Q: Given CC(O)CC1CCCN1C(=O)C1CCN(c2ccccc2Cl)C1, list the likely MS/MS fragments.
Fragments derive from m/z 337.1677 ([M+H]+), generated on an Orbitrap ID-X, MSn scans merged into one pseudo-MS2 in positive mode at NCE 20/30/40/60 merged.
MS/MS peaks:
69.0334, 0.189 C4H5O+; 70.0650, 0.715 C4H8N+; 75.0229, 0.864 C6H3+; 112.1120, 0.733 C7H14N+; 129.0101, 0.358; 130.1225, 0.342 C7H16NO+; 138.0104, 0.957 C7H5ClN+; 139.0057, 0.402; 143.0729, 0.260 C10H9N+; 178.0419, 0.515 C10H9ClN+; 180.0575, 0.774 C10H11ClN+; 180.1383, 0.148 C11H18NO+; 190.0418, 0.203 C11H9ClN+; 208.0525, 1.000 C11H11ClNO+; 319.1572, 0.707 C18H24ClN2O+; 337.1679, 0.145 C18H26ClN2O2+
